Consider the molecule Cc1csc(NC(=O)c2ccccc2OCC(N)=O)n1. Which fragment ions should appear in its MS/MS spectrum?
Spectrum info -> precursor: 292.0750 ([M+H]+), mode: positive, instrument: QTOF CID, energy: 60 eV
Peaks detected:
65.039 <119> C5H5+,
73.011 <27>,
93.034 <362> C6H5O+,
115.033 <85> C4H7N2S+,
121.029 <1000> C7H5O2+
CCS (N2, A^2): 158.9
